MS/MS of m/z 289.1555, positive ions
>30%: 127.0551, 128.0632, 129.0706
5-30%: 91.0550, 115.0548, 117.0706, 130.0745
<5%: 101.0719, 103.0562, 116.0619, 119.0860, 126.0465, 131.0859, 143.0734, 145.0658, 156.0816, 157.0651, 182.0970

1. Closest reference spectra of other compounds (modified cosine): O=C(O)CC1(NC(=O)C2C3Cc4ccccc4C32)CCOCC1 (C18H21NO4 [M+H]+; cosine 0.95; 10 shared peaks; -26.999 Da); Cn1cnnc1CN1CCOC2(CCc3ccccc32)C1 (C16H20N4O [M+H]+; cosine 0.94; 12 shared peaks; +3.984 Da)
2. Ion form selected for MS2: [M+H]+
3. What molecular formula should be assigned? C16H20N2O3
4. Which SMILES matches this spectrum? CC(=O)N1CC(NC(=O)C2(O)CCc3ccccc3C2)C1
5. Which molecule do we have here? N-(1-acetylazetidin-3-yl)-2-hydroxy-1,2,3,4-tetrahydronaphthalene-2-carboxamide
6. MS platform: Bruker timsTOF Pro 2
7. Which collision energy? 60 eV
8. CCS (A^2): 167.6
